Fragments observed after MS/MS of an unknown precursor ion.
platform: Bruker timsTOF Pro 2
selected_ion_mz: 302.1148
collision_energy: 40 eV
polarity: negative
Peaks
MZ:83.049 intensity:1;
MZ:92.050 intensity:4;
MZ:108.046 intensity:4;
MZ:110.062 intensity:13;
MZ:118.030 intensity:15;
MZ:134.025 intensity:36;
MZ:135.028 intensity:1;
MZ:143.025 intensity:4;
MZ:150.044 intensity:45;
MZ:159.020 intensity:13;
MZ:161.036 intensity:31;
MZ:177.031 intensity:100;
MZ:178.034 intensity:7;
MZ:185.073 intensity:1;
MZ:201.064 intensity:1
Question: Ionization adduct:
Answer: [M-H]-
Question: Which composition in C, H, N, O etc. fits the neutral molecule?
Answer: C15H17N3O4
Question: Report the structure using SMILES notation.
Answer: COc1ccc(C(N)=O)cc1NC(=O)Cc1c(C)noc1C
